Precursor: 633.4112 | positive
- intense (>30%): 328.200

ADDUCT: [2M+Na]+
NEUTRAL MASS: 305.2103
FORMULA: C17H27N3O2
FRAGMENTS: 328.200 C17H27N3NaO2+
INSTRUMENT: Bruker timsTOF Pro 2
COLLISION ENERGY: stepped 20/40/60 eV
CCS: 259.6
